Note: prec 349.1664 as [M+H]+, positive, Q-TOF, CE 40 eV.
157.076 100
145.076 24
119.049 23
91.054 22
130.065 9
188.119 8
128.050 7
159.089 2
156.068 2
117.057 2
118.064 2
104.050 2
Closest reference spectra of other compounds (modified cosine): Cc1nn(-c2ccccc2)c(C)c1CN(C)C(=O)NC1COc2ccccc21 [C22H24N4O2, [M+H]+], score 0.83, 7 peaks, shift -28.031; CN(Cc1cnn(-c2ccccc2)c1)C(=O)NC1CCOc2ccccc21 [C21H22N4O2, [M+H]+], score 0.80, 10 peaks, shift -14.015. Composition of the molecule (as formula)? C20H20N4O2. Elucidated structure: c1nn(-c2ccccc2)cc1CN(C)C(=O)NC1COc2ccccc21.
